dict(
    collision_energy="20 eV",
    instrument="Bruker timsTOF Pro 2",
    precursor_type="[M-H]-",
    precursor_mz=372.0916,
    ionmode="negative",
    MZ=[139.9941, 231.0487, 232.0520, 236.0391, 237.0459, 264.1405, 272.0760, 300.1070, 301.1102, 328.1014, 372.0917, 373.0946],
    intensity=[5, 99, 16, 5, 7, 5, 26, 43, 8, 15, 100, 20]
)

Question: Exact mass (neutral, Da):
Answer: 373.0984
Question: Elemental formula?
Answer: C19H19NO5S
Question: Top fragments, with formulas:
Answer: 328.1014 C18H18NO3S-; 300.1070 C17H18NO2S-; 272.0760 C15H14NO2S-; 237.0459 C11H11NO3S-; 231.0487 C13H11O2S-
Question: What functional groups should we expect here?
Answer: carboxylic acid; amide; sulfone; benzene ring; pyrrolidine
Question: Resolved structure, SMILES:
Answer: O=C(O)C1CCCN1C(=O)c1ccc(S(=O)(=O)Cc2ccccc2)cc1
